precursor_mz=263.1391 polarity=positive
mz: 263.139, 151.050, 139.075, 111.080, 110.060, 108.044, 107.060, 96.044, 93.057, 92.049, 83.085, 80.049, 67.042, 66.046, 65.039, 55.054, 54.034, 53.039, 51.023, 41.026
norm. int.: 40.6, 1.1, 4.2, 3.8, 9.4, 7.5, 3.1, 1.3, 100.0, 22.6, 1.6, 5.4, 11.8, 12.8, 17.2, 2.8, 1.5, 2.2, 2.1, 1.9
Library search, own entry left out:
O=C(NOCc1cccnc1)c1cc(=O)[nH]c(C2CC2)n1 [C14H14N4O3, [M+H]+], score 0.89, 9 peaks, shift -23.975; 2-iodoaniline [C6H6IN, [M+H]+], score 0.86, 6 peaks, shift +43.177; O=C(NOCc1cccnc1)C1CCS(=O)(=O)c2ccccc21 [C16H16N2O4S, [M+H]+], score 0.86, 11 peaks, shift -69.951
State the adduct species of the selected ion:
[M+H]+
Which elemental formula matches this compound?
C14H18N2O3
Q: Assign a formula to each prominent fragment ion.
93.057 C6H7N+, 92.049 C6H6N+, 67.042 C4H5N+, 66.046 C5H6+, 65.039 C5H5+
Top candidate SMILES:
O=C(NOCc1cccnc1)C12CCCC1OCC2
Which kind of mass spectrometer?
Orbitrap ID-X, MSn scans merged into one pseudo-MS2
CE:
stepped or merged NCE 20/30/40/60
